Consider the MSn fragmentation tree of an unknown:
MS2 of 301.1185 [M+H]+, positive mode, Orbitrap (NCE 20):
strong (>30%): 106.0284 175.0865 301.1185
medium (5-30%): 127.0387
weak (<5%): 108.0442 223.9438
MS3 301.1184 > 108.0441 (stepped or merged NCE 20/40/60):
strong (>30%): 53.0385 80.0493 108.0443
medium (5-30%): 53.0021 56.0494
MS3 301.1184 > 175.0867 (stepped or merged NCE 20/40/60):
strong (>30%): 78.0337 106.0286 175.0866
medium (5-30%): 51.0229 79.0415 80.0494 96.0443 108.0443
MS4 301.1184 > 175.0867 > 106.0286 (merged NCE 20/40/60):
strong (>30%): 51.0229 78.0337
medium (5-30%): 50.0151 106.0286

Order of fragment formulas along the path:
C16H17N2O4+ -(C10H11NO3)-> C6H6NO+
C16H17N2O4+ -(C6H6O3)-> C10H11N2O+ -(C4H7N)-> C6H4NO+
- Which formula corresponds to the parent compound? C16H16N2O4
- Structure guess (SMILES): Cc1cc(OC2CCN(C(=O)c3cccnc3)C2)cc(=O)o1
